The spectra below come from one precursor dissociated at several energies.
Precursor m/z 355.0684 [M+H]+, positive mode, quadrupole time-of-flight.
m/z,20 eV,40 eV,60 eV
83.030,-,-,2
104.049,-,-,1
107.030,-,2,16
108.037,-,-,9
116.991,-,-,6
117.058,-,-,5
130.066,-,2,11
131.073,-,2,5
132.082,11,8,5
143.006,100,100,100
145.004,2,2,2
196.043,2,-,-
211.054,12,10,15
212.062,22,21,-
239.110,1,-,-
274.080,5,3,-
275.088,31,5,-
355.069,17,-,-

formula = C16H16ClFN2O2S
smiles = NS(=O)(=O)c1ccc2c(c1)N(Cc1ccc(Cl)c(F)c1)CCC2
